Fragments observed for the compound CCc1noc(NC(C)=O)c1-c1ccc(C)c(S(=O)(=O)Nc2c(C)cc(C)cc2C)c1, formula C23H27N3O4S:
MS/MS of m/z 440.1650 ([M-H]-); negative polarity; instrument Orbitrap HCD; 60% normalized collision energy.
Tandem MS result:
187.0649: 1000 | 116.0509: 573 | 158.0981: 396 | 171.0572: 377 | 41.9983: 362 | 157.0902: 343 | 200.0966: 306 | 180.0135: 302 | 204.0498: 222 | 144.0459: 203 | 156.0825: 193 | 134.0980: 193 | 242.1075: 185 | 185.0731: 177 | 222.0604: 167 | 202.0521: 160
